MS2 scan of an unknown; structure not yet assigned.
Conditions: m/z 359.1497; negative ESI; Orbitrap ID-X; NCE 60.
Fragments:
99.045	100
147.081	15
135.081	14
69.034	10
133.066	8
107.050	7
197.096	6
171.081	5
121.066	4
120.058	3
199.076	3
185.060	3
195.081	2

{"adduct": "[M-H]-", "formula": "C20H24O6", "class": "Lipids and lipid-like molecules > Prenol lipids > Terpene lactones", "smiles": "C1(O)C(OC(=O)C(C)=CC)C(C)=CC(=O)C=C(C)CC2OC(=O)C(=C)C21"}
